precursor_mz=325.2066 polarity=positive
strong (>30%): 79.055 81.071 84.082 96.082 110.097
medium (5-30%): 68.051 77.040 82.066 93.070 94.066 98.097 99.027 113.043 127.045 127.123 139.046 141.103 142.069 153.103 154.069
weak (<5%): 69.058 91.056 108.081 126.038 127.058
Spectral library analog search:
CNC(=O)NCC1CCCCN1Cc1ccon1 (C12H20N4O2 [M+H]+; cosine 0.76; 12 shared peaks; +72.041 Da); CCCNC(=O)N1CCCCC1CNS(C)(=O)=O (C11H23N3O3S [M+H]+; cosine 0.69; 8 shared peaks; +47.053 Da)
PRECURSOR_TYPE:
[M+H]+
Calculate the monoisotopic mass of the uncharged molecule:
324.1984
Formula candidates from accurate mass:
C16H28N4OS (+2.9 ppm), C13H32N4OS2 (-7.5 ppm), C17H29N2O2P (+8.2 ppm); 22 CHNOPSFCl formulas within 10 ppm
Formula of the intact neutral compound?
C16H28N4OS
Compound:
1-({1-[(4-tert-butyl-1,3-thiazol-2-yl)methyl]piperidin-2-yl}methyl)-3-methylurea
Structure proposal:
CNC(=O)NCC1CCCCN1Cc1nc(C(C)(C)C)cs1
Which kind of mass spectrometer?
Bruker timsTOF Pro 2
Collision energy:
60 eV
CCS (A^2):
179.4
